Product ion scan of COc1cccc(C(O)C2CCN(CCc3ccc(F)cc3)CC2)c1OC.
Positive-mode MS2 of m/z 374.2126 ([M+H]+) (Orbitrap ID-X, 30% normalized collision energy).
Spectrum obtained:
strong (>30%): 152.087 [C9H11FN+] 356.203 [C22H27FNO2+]
medium (5-30%): 123.061 [C8H8F+] 204.119 [C13H15FN+] 374.215 [C22H29FNO3+]
